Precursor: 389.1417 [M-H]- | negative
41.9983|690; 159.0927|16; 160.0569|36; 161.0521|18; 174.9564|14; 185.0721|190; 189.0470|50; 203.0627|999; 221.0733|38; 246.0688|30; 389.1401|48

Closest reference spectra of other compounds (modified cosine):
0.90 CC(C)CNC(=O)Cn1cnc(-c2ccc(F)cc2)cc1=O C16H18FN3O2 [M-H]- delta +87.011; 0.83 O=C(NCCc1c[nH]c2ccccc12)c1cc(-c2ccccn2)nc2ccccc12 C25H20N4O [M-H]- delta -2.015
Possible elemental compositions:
C22H19FN4O2 (-0.6 ppm), C19H23ClF4N2 (+1.0 ppm), C24H23ClN2O (-2.3 ppm), C25H26S2 (+3.5 ppm); 61 CHNOPSFCl formulas within 5 ppm
Formula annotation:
C22H19FN4O2
Label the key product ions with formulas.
246.0688 C12H9FN3O2-, 203.0627 C11H8FN2O-, 189.0470 C10H6FN2O-, 185.0721 C11H9N2O-, 41.9983 CNO-
What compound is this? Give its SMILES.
O=C(Cn1cnc(-c2ccc(F)cc2)cc1=O)NCCc1c[nH]c2ccccc12
Instrument:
Orbitrap ID-X
Collision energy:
30% (normalized)
